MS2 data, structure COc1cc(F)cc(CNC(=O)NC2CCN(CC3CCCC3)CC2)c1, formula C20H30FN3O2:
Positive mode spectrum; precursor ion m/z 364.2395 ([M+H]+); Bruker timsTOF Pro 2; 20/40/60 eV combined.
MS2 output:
m/z	intensità	assegnazione
70.0656	3	C4H8N+
83.0858	6	C6H11+
84.0811	12	C5H10N+
98.0972	33	C6H12N+
127.0873	4	C6H11N2O+
139.0563	5	C8H8FO+
166.1599	61	C11H20N+
183.1865	21	C11H23N2+
209.1654	18	C12H21N2O+
364.2407	100	C20H31FN3O2+
Ion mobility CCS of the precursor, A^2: 190.6
